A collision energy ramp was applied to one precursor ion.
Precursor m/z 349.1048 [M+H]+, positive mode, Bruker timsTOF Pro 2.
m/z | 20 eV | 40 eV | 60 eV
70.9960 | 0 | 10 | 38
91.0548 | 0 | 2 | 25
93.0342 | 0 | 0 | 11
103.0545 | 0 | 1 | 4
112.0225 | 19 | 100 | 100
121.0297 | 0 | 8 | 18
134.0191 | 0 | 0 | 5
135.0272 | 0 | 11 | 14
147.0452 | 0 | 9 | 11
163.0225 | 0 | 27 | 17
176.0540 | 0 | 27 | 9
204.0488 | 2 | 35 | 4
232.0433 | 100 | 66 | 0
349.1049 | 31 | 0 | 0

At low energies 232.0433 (C12H10NO2S+) dominates the spectrum; 112.0225 (C5H6NS+) does so at high energies.
Q: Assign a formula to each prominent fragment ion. 232.0433 C12H10NO2S+, 204.0488 C11H10NOS+, 176.0540 C10H10NS+, 163.0225 C9H7OS+, 147.0452 C9H7O2+, 121.0297 C7H5O2+, 112.0225 C5H6NS+, 93.0342 C6H5O+
Give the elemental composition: C17H20N2O2S2
In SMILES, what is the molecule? Cc1nc(COc2cccc(C(=O)N3CCSC(C)C3)c2)cs1
